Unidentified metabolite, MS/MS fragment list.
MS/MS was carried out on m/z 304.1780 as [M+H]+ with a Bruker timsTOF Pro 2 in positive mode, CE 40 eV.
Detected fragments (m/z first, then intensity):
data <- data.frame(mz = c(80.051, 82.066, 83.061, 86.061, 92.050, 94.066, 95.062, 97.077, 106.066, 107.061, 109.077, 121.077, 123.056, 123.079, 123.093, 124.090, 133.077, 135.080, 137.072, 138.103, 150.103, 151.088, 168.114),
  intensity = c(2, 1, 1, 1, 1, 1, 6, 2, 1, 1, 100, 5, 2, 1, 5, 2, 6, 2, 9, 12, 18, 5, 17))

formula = C15H21N5O2
smiles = Cc1n[nH]c(C)c1CC(=O)NC1CCOC1c1cnn(C)c1
